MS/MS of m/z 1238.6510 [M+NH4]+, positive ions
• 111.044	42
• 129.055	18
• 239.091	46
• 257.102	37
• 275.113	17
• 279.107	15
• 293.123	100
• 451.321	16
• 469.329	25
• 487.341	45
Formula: C59H96O26
Fragments: 293.123 C12H21O8+; 239.091 C12H15O5+; 111.044 C6H7O2+
Np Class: Terpenoids / Triterpenoids / Oleanane triterpenoids
Smiles: CC1OC(OC2C(O)COC(OC3C(C)OC(OC4C(OC(=O)C56CCC(C)(C)CC5C5=CCC7C8(C)CC(O)C(OC9OC(C)C(O)C(O)C9O)C(C)(CO)C8CCC7(C)C5(C)CC6O)OC(C)C(O)C4O)C(O)C3O)C2O)C(O)C(O)C1O
Main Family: Asteraceae
Instrument: Orbitrap ID-X
Collision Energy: 20% (normalized)
